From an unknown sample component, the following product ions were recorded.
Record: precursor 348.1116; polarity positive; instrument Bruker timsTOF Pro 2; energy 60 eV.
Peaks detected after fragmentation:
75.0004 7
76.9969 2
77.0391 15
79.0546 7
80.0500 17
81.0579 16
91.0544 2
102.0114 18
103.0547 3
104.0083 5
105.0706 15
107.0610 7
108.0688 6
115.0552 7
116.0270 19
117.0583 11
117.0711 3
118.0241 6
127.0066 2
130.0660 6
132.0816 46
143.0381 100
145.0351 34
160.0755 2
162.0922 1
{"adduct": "[M+H]+", "neutral_mass": "347.1037", "diagnostic_ions": "77.0391 = phenyl", "formula": "C17H18ClN3O3", "rdbe": "10", "smiles": "Cc1nn(CC(=O)N2CCc3ccccc3C2C(=O)O)c(C)c1Cl"}
